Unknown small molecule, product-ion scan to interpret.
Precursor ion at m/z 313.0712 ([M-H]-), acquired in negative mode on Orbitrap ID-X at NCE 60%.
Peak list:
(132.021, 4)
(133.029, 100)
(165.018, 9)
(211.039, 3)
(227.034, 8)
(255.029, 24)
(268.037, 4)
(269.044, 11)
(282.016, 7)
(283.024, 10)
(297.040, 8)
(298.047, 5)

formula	C17H14O6
class	Phenylpropanoids and polyketides > Flavonoids
smiles	COc1cc(OC)c2c(=O)cc(-c3ccc(O)c(O)c3)oc2c1
